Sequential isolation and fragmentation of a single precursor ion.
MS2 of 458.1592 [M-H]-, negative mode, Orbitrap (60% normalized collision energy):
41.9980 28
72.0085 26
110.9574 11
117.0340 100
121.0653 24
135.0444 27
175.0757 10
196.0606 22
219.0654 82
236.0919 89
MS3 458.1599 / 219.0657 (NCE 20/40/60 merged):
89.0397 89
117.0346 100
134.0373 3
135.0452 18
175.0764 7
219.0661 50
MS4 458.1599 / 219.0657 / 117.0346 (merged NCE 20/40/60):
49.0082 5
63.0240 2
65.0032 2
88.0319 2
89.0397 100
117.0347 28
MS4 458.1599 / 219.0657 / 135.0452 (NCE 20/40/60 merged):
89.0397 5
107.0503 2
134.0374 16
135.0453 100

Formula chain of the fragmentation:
C27H24NO6-, minus C15H13NO2 gives C12H11O4-, minus C4H6O3 gives C8H5O-
C27H24NO6-, minus C15H13NO2 gives C12H11O4-, minus C4H4O2 gives C8H7O2-
Question: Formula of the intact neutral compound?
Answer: C27H25NO6
Question: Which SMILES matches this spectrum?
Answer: CC1(C)Oc2ccc(CC(NC(=O)OCC3c4ccccc4-c4ccccc43)C(=O)O)cc2O1
Question: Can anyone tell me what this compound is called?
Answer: Fmoc-DOPA(acetonide)-OH
